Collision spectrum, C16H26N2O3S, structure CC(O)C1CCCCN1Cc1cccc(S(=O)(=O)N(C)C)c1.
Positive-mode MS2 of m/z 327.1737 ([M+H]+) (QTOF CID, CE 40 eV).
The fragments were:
| mz | I | label |
| ---: | ---: | ---: |
| 91.0546 | 100 | C7H7+ |
| 155.0169 | 57 | C7H7O2S+ |
| 198.0593 | 17 | C9H12NO2S+ |
| 309.1649 | 17 | C16H25N2O2S+ |
| 201.1522 | 9 | C14H19N+ |
| 112.1127 | 8 | C7H14N+ |
| 150.0920 | 7 |  |
| 84.0814 | 5 | C5H10N+ |
| 110.0969 | 4 | C7H12N+ |
| 128.1077 | 3 | C7H14NO+ |
| 127.0218 | 3 | C6H7OS+ |
| 327.1745 | 2 | C16H27N2O3S+ |
| 149.0841 | 2 |  |
| 173.1203 | 2 | C12H15N+ |
CCS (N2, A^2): 179.8
